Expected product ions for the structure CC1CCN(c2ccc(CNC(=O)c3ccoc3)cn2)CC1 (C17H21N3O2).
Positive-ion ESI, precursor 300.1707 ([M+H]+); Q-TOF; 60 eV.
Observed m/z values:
dominant (over 30%)	95.0130, 107.0609, 119.0608
intermediate (5 to 30%)	78.0340, 80.0497, 92.0497, 94.0288, 106.0656, 108.0444, 120.0694, 133.0765, 144.0687, 145.0765, 146.0838, 159.0925, 189.1392, 201.0661, 230.0937, 270.1238
Ion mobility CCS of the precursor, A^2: 177.3
